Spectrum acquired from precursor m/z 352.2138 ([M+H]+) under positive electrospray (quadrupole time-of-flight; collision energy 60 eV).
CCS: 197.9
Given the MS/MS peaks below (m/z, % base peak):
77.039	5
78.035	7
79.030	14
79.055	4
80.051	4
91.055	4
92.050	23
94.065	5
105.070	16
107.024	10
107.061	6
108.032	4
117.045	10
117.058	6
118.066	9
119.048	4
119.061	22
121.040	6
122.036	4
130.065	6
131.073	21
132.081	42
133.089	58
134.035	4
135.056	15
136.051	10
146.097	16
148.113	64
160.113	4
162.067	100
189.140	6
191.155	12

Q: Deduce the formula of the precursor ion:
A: C20H26N5O+
Q: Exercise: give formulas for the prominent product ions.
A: 162.067 C8H8N3O+, 148.113 C10H14N+, 133.089 C9H11N+
Q: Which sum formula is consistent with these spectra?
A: C20H25N5O
Q: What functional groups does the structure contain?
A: aniline nitrogen; urea; benzene ring; piperazine
Q: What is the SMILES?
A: Cc1cccc(N2CCN(C(=O)Nc3ccc(C4CC4)nn3)CC2)c1C
Q: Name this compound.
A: N-(6-cyclopropylpyridazin-3-yl)-4-(2,3-dimethylphenyl)piperazine-1-carboxamide
